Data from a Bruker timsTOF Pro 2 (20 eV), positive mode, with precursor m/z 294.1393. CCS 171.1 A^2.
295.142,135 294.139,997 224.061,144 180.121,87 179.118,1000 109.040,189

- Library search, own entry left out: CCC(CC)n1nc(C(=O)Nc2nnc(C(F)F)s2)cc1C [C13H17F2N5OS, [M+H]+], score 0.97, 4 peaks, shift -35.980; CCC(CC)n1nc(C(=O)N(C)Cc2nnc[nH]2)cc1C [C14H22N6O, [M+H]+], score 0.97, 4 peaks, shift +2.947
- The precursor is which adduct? [M+H]+
- Formulas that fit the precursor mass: C13H19N5OS (+3.4 ppm), C10H23N5OS2 (-8.1 ppm), C10H15N9O2 (-9.7 ppm); 23 CHNOPSFCl formulas within 10 ppm
- What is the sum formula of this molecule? C13H19N5OS
- Assigned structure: CCC(CC)n1nc(C(=O)Nc2nnc(C)s2)cc1C
